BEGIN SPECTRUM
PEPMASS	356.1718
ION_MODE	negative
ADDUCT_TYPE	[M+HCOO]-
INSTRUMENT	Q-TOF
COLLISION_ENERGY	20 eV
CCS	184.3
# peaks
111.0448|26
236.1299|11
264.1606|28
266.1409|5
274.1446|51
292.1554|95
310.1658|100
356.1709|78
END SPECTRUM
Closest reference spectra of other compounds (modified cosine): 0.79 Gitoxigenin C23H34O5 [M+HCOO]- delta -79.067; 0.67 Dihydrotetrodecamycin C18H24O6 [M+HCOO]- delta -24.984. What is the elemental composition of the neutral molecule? C16H25NO5. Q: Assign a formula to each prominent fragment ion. 310.1658 C16H24NO5-, 292.1554 C16H22NO4-, 274.1446 C16H20NO3-, 264.1606 C15H22NO3-, 111.0448 C6H7O2-. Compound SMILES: CC1(CNC(=O)C2=CC(O)C(O)C(O)C2)CCOC1C1CC1.
